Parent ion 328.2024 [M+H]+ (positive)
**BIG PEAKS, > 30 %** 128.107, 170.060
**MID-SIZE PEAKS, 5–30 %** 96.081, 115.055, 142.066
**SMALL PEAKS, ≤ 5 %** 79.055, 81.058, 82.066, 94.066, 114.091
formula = C19H25N3O2
fragments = 170.060 C11H8NO+; 142.066 C10H8N+; 128.107 C7H14NO+; 96.081 C6H10N+; 94.066 C6H8N+; 82.066 C5H8N+; 81.058 C5H7N+
smiles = C1C(OC)CN(C)C1CN(C)C(=O)c1ccc2nc(C)ccc2c1
instrument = Bruker timsTOF Pro 2
collision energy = 40 eV
ccs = 182.9
